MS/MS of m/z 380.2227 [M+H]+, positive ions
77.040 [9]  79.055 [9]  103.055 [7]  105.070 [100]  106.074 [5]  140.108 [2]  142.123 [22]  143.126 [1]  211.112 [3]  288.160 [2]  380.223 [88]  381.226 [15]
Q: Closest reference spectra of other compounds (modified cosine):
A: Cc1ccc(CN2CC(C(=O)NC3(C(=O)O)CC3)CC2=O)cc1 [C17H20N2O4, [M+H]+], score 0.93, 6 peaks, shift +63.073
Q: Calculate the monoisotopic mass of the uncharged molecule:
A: 379.2147
Q: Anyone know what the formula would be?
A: C24H29NO3
Q: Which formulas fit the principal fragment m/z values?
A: 142.123 C8H16NO+; 105.070 C8H9+; 77.040 C6H5+
Q: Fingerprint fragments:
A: 77.040 = phenyl
Q: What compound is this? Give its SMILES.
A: Cc1cccc(COc2cccc(CC(=O)N3CCC4(CCCOC4)C3)c2)c1
Q: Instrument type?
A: Bruker timsTOF Pro 2
Q: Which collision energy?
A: 20/40/60 eV combined
Q: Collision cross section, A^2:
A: 198.0
